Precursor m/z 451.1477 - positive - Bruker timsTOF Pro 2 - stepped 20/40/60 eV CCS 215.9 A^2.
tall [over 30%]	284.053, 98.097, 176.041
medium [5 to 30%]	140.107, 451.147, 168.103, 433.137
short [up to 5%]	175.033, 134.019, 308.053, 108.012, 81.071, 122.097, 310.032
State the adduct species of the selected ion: [M+H]+
Deduce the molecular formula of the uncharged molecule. C20H26N4O4S2
Which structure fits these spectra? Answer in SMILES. CC(=O)NC1(C(=O)Nc2nc(-c3ccc(S(=O)(=O)N(C)C)cc3)cs2)CCCCC1
